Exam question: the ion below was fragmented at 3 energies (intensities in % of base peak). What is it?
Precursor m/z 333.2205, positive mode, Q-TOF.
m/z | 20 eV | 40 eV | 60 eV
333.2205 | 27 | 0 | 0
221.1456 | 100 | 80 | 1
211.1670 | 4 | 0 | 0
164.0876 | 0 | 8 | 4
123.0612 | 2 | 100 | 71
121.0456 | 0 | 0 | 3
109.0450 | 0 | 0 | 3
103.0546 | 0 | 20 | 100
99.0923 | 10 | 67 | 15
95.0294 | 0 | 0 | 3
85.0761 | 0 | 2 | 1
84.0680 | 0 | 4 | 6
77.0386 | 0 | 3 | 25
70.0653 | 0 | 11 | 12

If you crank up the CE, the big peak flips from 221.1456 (C13H18FN2+) to 103.0546 (C8H7+).
{"adduct": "[M+H]+", "fragments": "221.1456 C13H18FN2+; 123.0612 C8H8F+; 103.0546 C8H7+; 99.0923 C5H11N2+; 77.0386 C6H5+; 70.0653 C4H8N+", "formula": "C17H25FN6", "smiles": "CC(c1cccc(F)c1)N1CCN(Cc2nnnn2C(C)C)CC1"}
